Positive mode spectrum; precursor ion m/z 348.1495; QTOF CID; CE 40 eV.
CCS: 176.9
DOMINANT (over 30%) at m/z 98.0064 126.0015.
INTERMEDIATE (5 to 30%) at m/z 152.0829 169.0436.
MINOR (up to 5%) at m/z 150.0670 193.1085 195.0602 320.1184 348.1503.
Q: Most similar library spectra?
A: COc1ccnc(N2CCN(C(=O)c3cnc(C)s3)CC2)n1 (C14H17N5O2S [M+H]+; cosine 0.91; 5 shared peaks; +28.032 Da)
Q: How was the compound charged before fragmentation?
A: [M+H]+
Q: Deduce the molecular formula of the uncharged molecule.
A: C16H21N5O2S
Q: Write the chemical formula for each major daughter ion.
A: 320.1184 C14H18N5O2S+, 193.1085 C9H13N4O+, 169.0436 C7H9N2OS+, 152.0829 C7H10N3O+, 126.0015 C5H4NOS+, 98.0064 C4H4NS+
Q: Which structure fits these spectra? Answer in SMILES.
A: CCOc1cc(C)nc(N2CCN(C(=O)c3cnc(C)s3)CC2)n1
